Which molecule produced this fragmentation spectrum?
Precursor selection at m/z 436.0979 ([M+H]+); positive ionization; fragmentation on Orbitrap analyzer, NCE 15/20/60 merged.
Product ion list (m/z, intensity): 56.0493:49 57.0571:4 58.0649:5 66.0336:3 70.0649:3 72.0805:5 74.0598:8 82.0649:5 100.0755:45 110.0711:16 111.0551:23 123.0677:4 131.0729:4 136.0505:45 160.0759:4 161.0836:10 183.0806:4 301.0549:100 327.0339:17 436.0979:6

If [M+H]+ is correct, the neutral compound is 436.0979 - 1.0073 = 435.0906 Da.
The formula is C18H22BrN5O3 (+0.1 ppm, RDBE 10).
Annotated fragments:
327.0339 C13H16BrN2O3+, loss of C5H7N3
301.0549 C12H18BrN2O2+, loss of C6H5N3O
136.0505 C6H6N3O+, loss of C12H17BrN2O2
110.0711 C5H8N3+, loss of C13H15BrN2O3
100.0755 C5H10NO+, loss of C13H13BrN4O2
74.0598 C3H8NO+, loss of C15H15BrN4O2
56.0493 C3H6N+, loss of C15H17BrN4O3
Identity: Rabusertib, C18H22BrN5O3, structure Cc1cnc(NC(=O)Nc2cc(Br)c(C)cc2OCC2CNCCO2)cn1.
